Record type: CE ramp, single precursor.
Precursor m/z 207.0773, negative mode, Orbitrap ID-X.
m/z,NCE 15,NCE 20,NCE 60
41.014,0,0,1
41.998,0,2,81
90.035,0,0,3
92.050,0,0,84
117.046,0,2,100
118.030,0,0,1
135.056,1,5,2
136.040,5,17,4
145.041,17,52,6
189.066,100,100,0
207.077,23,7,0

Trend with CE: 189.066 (C10H9N2O2-) dominant early, 117.046 (C7H5N2-) dominant late.
1. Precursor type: [M-H]-
2. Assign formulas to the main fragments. 189.066 C10H9N2O2-; 145.041 C8H5N2O-; 117.046 C7H5N2-; 92.050 C6H6N-; 41.998 CNO-
3. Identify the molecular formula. C10H12N2O3
4. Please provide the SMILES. CC(NC(=O)c1ccccc1N)C(=O)O
5. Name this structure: Anthraniloylalanin
